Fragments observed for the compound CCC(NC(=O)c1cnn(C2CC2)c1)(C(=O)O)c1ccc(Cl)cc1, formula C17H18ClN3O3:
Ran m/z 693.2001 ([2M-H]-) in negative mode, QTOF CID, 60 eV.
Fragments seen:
> 107.0612|13 C6H7N2-
> 194.0378|7 C10H9ClNO-
> 273.0673|7
> 302.1062|100 C16H17ClN3O-
